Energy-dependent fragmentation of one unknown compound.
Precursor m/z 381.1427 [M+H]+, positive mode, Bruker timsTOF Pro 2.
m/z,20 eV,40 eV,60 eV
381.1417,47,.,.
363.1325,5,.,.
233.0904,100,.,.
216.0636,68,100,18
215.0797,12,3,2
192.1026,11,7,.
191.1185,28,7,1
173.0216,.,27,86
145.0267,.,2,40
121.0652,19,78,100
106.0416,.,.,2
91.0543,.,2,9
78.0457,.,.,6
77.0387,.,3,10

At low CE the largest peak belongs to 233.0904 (C10H12F3N2O+); by high CE, 121.0652 (C8H9O+) is largest.
FORMULA: C19H19F3N2O3
SMILES: COc1ccc(CC(=O)NCCNC(=O)c2ccc(C(F)(F)F)cc2)cc1
NAME: 2-(4-methoxyphenyl)-N-(2-{[4-(trifluoromethyl)phenyl]formamido}ethyl)acetamide
